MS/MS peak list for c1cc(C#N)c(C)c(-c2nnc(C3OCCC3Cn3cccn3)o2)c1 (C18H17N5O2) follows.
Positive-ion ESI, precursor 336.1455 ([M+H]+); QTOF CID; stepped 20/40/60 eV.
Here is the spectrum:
336.1457 [100] (C18H18N5O2+); 268.1092 [94] (C15H14N3O2+); 83.0499 [19] (C5H7O+); 143.0615 [11] (C9H7N2+); 238.0983 [6] (C14H12N3O+); 151.0875 [5] (C8H11N2O+); 142.0534 [3] (C9H6N2+); 170.0722 [3] (C10H8N3+);
116.0504 [3] (C8H6N+); 81.0455 [2] (C4H5N2+); 96.0451 [2]
CCS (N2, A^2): 184.4
